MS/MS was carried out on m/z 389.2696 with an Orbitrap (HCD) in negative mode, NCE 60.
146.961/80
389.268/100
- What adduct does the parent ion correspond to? [M-H]-
- Which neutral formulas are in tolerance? C24H38O4 (-0.3 ppm), C17H38N6O2S (-2.1 ppm), C18H39N4O3P (+2.3 ppm), C25H39FS (+3.1 ppm); 11 CHNOPSFCl formulas within 5 ppm
- Formula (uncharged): C24H38O4
